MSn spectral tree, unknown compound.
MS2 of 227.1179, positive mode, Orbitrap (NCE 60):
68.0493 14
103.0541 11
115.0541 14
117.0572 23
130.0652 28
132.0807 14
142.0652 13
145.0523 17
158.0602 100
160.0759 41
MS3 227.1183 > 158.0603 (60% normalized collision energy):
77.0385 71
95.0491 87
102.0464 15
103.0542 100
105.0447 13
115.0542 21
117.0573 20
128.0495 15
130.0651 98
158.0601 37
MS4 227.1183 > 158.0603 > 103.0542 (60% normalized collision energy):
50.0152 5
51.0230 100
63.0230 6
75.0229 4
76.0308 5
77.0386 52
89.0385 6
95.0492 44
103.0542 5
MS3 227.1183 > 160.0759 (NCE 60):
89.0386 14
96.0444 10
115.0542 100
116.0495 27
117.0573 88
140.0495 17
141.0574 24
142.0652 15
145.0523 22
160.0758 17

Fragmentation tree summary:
C14H15N2O+ -(C4H7N)-> C10H8NO+ -(C2HNO)-> C8H7+
C14H15N2O+ -(C4H5N)-> C10H10NO+
Q: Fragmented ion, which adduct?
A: [M+H]+
Q: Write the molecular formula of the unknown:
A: C14H14N2O
Q: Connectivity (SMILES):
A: C#CCN(C)Cc1ccc(O)c2ncccc12
